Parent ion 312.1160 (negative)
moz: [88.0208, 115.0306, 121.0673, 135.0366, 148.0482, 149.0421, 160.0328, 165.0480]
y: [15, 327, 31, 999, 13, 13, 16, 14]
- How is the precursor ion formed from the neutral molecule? [M-H]-
- Formulas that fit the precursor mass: C17H16FN3O2 (+2.0 ppm), C13H22ClF2NO3 (-7.5 ppm), C10H21F2N5S2 (+8.4 ppm); 35 CHNOPSFCl formulas within 10 ppm
- Anyone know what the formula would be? C17H16FN3O2
- Canonical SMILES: COCc1cccc(C(=O)NCc2nc3cc(F)ccc3[nH]2)c1
- What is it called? N-[(5-fluoro-1H-1,3-benzodiazol-2-yl)methyl]-3-(methoxymethyl)benzamide
- Instrument: Bruker timsTOF Pro 2
- Collision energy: 60 eV
- CCS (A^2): 179.3
